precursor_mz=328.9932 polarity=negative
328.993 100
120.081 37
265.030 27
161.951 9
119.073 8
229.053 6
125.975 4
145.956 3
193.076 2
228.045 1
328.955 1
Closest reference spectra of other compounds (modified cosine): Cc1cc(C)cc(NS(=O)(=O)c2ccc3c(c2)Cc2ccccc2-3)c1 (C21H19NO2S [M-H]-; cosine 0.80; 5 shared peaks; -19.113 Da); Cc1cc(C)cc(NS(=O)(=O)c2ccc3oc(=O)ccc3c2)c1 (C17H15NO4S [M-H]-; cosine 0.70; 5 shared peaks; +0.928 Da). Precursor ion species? [M-H]-. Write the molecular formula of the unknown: C13H12Cl2N2O2S. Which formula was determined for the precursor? C13H11Cl2N2O2S-. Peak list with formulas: 120.081 C8H10N-; 119.073 C8H9N-. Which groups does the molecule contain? aniline nitrogen, sulfonamide, benzene ring, pyridine, aryl chloride. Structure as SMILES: Cc1cc(C)cc(NS(=O)(=O)c2cnc(Cl)c(Cl)c2)c1. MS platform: Orbitrap ID-X. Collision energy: NCE 20/45/60 merged.
